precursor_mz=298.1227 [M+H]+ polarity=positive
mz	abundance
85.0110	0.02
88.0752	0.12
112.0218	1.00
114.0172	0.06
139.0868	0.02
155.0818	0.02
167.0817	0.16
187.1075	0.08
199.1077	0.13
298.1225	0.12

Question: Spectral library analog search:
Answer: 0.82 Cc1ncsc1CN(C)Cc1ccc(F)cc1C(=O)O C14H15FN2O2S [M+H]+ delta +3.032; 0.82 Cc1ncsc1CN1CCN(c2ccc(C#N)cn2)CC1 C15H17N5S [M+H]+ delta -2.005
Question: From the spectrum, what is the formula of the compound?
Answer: C13H19N3O3S
Question: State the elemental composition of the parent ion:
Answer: C13H20N3O3S+
Question: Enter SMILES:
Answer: COCCN(Cc1scnc1C)C(=O)C1CCC(=O)N1
Question: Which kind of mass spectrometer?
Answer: Bruker timsTOF Pro 2
Question: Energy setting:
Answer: 20 eV
Question: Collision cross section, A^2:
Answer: 165.2
